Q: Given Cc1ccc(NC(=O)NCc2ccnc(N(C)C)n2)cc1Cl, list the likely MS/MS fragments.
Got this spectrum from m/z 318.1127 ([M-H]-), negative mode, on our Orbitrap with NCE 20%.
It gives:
<peaks>
mz=137.0834 | relInt=75 | label=C6H9N4-
mz=140.0273 | relInt=999 | label=C7H7ClN-
mz=177.0785 | relInt=311 | label=C8H9N4O-
mz=275.1079 | relInt=20
mz=318.1141 | relInt=51 | label=C15H17ClN5O-
</peaks>
